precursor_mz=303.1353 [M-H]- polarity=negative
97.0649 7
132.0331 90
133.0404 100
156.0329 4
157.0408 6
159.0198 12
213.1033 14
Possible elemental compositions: C16H20N2O4 (+0.9 ppm), C14H22F2N2OS (+1.6 ppm), C11H23F3N2O2S (-2.2 ppm), C19H19F3 (-4.3 ppm); 29 CHNOPSFCl formulas within 10 ppm
Elemental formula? C16H20N2O4
Elemental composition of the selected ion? C16H19N2O4-
Which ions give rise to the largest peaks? 213.1033 C13H13N2O-, 159.0198 C8H3N2O2-, 157.0408 C9H5N2O-, 156.0329 C9H4N2O-, 133.0404 C7H5N2O-, 132.0331 C7H4N2O-, 97.0649 C6H9O-
What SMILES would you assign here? CCOc1ccc(C#N)cc1NC(=O)CC(C)(C)CC(=O)O
Which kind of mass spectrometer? Bruker timsTOF Pro 2
CE: 40 eV
CCS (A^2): 172.3
